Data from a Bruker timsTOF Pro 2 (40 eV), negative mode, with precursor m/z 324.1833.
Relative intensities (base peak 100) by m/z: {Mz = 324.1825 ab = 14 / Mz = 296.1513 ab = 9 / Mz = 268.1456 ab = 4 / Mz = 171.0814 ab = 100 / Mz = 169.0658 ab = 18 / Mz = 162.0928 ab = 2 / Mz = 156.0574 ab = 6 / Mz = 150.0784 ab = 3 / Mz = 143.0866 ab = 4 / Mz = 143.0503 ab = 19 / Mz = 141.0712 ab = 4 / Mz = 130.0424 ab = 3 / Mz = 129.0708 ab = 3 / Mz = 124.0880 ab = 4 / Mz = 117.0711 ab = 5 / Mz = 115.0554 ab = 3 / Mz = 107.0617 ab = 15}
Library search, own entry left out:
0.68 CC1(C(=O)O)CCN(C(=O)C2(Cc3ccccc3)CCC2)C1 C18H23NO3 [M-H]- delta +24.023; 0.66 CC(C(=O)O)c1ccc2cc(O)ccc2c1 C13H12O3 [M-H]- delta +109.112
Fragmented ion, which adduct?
[M-H]-
Give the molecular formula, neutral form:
C18H23N5O
Assign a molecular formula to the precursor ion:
C18H22N5O-
What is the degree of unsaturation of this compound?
10
Which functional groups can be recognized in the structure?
amide; benzene ring; piperidine
SMILES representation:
O=C(N1CCCC(c2nnn[nH]2)C1)C1(Cc2ccccc2)CCC1
